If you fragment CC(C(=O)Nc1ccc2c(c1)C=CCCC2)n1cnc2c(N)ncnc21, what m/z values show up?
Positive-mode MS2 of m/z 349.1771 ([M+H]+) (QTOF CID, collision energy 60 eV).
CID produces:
> 30 %: [119.036 [C5H3N4+], 136.062 [C5H6N5+]]
5–30 %: [130.068, 143.074 [C10H9N+], 144.083 [C10H10N+], 156.082 [C11H10N+], 157.089 [C11H11N+], 158.097 [C11H12N+], 162.078 [C7H8N5+], 170.097 [C12H12N+], 171.104 [C12H13N+], 186.128 [C13H16N+]]
